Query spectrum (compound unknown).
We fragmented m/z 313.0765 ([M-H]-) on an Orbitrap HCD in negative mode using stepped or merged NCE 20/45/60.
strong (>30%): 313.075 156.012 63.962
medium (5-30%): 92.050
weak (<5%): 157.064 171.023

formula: C15H14N4O2S
name: sulfaphenazole
smiles: c1cc(NS(=O)(=O)c2ccc(N)cc2)n(-c2ccccc2)n1
